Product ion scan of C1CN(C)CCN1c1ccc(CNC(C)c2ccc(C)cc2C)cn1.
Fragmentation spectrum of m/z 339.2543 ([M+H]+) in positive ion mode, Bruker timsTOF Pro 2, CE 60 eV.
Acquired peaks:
pic 135.0921 / 100 = C8H11N2+
pic 134.0844 / 46 = C8H10N2+
pic 121.0766 / 40 = C7H9N2+
pic 133.0765 / 16 = C8H9N2+
pic 78.0342 / 16 = C5H4N+
pic 92.0496 / 14 = C6H6N+
pic 161.1066 / 13 = C10H13N2+
pic 148.0871 / 12 = C8H10N3+
pic 133.1017 / 12 = C10H13+
pic 120.0681 / 12 = C7H8N2+
pic 94.0658 / 10 = C6H8N+
pic 108.0809 / 8
pic 93.0569 / 8 = C6H7N+
pic 106.0658 / 8
